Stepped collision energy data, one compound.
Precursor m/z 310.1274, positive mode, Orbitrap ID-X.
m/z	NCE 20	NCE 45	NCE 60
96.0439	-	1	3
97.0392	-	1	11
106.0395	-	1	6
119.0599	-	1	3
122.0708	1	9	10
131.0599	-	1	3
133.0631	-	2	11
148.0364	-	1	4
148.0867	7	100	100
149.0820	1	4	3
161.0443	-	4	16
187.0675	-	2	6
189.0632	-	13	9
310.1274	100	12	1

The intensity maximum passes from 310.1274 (C14H15F3N5+) at low energy to 148.0867 (C8H10N3+) at high energy.
ADDUCT	[M+H]+
FORMULA	C14H14F3N5
SMILES	FC(F)(F)c1cc(N2CCN(c3ncccn3)CC2)ccn1
NAME	2-{4-[2-(trifluoromethyl)pyridin-4-yl]piperazin-1-yl}pyrimidine
